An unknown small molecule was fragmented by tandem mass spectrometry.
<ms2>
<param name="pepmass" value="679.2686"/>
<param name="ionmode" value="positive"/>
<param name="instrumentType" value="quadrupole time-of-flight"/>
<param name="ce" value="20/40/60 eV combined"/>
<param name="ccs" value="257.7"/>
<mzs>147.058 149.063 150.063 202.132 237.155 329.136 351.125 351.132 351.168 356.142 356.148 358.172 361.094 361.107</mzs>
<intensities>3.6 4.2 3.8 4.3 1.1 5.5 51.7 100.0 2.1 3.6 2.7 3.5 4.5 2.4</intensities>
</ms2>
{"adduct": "[2M+Na]+", "formula": "C16H19F3N2O2", "smiles": "CCOc1ccc(C(=O)NCC23CNCC2(C(F)(F)F)C3)cc1"}
